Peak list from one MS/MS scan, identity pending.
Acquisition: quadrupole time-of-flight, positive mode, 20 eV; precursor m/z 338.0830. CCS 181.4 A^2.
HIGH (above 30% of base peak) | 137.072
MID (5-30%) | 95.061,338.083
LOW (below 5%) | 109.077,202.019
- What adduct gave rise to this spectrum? [M+H]+
- Neutral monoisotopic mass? 337.0749
- Any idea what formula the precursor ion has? C16H18Cl2N3O+
- Fragmentation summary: 137.072 C7H9N2O+; 109.077 C6H9N2+; 95.061 C5H7N2+
- Propose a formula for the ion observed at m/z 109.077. C6H9N2+
- The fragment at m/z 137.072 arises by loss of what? C9H9Cl2N
- Write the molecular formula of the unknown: C16H17Cl2N3O
- Sum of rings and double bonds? 9
- Substructures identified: amide, benzene ring, pyrazole, aryl chloride
- Structure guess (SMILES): Cn1ccc(CCC(=O)N2CCc3c(Cl)cc(Cl)cc3C2)n1
- Identified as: 1-(5,7-dichloro-1,2,3,4-tetrahydroisoquinolin-2-yl)-3-(1-methyl-1H-pyrazol-3-yl)propan-1-one
